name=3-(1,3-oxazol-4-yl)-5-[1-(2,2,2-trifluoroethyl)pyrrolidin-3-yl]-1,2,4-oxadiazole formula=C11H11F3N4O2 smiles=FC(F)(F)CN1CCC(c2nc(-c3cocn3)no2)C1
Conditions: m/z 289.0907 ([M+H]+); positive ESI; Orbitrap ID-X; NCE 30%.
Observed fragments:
MEDIUM, 5-30%: 69.0335; 110.0213 [C3H3F3N+]; 110.0350 [C4H4N3O+]; 150.0526 [C6H7F3N+]; 178.0615 [C8H8N3O2+]; 180.0634; 289.0913 [C11H12F3N4O2+] | TALL, >30%: 152.0683 [C6H9F3N+]
